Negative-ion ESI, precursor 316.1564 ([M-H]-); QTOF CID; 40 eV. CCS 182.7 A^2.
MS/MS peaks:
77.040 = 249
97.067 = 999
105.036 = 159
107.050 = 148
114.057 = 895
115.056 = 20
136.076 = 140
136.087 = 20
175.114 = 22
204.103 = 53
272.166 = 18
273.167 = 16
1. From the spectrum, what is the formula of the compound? C18H23NO4
2. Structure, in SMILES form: O=C(O)C1CCN(C(=O)C(OC2CCCC2)c2ccccc2)C1
3. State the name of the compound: 1-[2-(cyclopentyloxy)-2-phenylacetyl]pyrrolidine-3-carboxylic acid
